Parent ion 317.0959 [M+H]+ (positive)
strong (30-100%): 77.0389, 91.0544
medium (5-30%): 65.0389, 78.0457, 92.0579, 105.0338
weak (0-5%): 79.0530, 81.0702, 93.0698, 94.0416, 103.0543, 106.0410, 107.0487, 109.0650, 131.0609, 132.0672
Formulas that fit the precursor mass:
C16H16N2O3S (+1.5 ppm), C15H21ClO3S (-4.3 ppm), C18H14F2O3 (-7.8 ppm); 63 CHNOPSFCl formulas within 10 ppm
MolecularFormula:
C16H16N2O3S
Main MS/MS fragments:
105.0338 C7H5O+, 91.0544 C7H7+, 77.0389 C6H5+
Which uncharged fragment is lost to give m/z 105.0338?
C9H12N2O2S
So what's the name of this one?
1-(2-methoxy-5-methylbenzenesulfonyl)-2-methyl-1H-1,3-benzodiazole
SMILES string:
COc1ccc(C)cc1S(=O)(=O)n1c(C)nc2ccccc21
Which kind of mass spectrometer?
Bruker timsTOF Pro 2
Which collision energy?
60 eV
Collision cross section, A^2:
164.8
